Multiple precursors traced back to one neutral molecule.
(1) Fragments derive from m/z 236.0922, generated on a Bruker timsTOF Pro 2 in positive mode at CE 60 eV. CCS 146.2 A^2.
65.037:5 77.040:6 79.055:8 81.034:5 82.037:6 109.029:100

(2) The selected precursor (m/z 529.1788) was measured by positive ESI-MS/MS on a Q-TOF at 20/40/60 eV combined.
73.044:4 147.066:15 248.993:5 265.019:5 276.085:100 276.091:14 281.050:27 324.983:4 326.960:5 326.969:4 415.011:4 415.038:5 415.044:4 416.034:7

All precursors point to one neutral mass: 253.0955 from 236.0922 as [M+H-H2O]+; 253.0948 from 529.1788 as [2M+Na]+.
{"formula": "C12H15NO5", "fragments": "from the [2M+Na]+ precursor, 276.085 C12H15NNaO5+", "smiles": "Cc1ccoc1C(=O)N1CCOCC1CC(=O)O"}
